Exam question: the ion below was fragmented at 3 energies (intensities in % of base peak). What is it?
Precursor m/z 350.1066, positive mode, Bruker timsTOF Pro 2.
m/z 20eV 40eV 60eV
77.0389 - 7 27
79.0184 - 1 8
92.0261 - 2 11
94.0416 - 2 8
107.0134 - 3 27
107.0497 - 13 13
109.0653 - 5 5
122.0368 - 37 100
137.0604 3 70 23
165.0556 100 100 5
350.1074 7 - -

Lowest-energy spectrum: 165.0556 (C9H9O3+) on top. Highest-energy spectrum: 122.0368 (C7H6O2+) on top.
Adduct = [M+H]+
Formula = C17H19NO5S
Smiles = N(CCS(=O)(=O)c1ccccc1)C(=O)c1cc(OC)cc(OC)c1
Name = N-[2-(benzenesulfonyl)ethyl]-3,5-dimethoxybenzamide
